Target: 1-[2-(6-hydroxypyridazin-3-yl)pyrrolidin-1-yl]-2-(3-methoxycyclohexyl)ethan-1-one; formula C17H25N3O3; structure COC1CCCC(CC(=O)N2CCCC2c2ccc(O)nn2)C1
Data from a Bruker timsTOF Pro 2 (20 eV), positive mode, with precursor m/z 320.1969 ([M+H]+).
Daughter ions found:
{"mz_array": [95.086,123.081,155.108,166.098,288.172,320.197], "intensity_array": [13,20,30,51,100,50]}
